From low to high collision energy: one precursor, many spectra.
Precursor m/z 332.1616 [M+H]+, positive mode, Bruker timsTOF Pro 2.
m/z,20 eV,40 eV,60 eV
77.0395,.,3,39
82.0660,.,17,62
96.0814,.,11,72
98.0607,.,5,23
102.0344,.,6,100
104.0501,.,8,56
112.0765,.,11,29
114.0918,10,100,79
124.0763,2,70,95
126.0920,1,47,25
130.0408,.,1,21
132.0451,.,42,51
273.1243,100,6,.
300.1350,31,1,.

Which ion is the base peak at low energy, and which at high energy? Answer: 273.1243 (C15H17N2O3+) and 102.0344 (C7H4N+), respectively.
Question: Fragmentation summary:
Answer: 300.1350 C16H18N3O3+, 273.1243 C15H17N2O3+, 132.0451 C8H6NO+, 126.0920 C7H12NO+, 124.0763 C7H10NO+, 114.0918 C6H12NO+, 112.0765 C6H10NO+, 104.0501 C7H6N+
Question: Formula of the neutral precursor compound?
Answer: C17H21N3O4
Question: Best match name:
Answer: 1-[2-(2-cyanophenoxy)acetyl]-2-(methoxymethyl)-N-methylpyrrolidine-2-carboxamide
Question: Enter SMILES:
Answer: C1CCC(COC)(C(=O)NC)N1C(=O)COc1ccccc1C#N
